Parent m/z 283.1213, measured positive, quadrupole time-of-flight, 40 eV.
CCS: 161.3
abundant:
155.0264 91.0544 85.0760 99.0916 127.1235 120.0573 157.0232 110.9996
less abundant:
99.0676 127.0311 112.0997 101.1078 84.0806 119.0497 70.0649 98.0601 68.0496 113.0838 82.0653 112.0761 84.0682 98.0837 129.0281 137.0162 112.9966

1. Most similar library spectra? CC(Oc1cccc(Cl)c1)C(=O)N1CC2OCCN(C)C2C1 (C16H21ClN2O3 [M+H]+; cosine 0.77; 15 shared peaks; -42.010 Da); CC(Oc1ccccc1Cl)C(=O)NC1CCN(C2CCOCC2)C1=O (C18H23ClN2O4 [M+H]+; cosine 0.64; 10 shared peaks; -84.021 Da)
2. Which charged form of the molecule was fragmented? [M+H]+
3. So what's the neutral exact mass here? 282.1135
4. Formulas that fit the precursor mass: C9H16F2N4O4 (+0.2 ppm), C14H19ClN2O2 (+1.8 ppm), C12H15F5N2 (-5.4 ppm), C7H15F5N4O2 (+8.9 ppm); 28 CHNOPSFCl formulas within 10 ppm
5. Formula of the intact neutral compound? C14H19ClN2O2
6. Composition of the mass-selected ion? C14H20ClN2O2+
7. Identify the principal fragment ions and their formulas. 155.0264 C8H8ClO+; 91.0544 C7H7+; 85.0760 C4H9N2+
8. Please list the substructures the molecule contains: amide, secondary amine, benzene ring, piperazine, aryl chloride
9. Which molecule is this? 2-(2-chlorophenoxy)-1-(3-methylpiperazin-1-yl)propan-1-one
10. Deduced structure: CC1CN(C(=O)C(C)Oc2ccccc2Cl)CCN1
